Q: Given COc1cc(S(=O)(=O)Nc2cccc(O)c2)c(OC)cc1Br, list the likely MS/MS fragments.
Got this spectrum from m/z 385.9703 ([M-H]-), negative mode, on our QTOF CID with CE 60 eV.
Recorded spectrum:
- abundant (>30%): 78.920 [Br-], 108.046 [C6H6NO-]
- less abundant (5-30%): 107.039 [C6H5NO-], 184.038
- low abundance (<5%): 107.042, 144.024, 156.045, 168.048, 212.037
CCS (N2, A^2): 175.4
